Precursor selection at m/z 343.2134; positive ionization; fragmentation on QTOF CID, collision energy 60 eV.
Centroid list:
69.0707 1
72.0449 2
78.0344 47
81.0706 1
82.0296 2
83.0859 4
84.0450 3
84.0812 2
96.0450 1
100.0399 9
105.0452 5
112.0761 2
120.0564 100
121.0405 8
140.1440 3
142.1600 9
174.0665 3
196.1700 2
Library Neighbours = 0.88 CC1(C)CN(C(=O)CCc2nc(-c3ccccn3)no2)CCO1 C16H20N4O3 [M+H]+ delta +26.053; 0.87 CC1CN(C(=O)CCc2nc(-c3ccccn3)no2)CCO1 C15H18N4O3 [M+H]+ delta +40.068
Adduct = [M+H]+
Formula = C19H26N4O2
Fragments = 142.1600 C9H20N+; 120.0564 C6H6N3+; 78.0344 C5H4N+
Rdbe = 9
Name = 1-[3-(2-methylpropyl)piperidin-1-yl]-3-[3-(pyridin-2-yl)-1,2,4-oxadiazol-5-yl]propan-1-one
Smiles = CC(C)CC1CCCN(C(=O)CCc2nc(-c3ccccn3)no2)C1
